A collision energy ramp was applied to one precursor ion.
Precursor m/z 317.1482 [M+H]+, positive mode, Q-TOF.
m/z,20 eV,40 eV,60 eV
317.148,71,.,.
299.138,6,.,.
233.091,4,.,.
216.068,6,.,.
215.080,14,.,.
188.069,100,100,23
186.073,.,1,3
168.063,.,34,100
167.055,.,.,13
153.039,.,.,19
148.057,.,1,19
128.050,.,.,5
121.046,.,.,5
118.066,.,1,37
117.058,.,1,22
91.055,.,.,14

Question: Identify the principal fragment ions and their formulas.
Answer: 215.080 C10H10F3N2+; 188.069 C9H9F3N+
Question: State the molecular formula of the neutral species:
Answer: C15H19F3N2O2
Question: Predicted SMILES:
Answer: CC(C)(C(=O)NC1CC(CO)C1)c1cccc(C(F)(F)F)n1
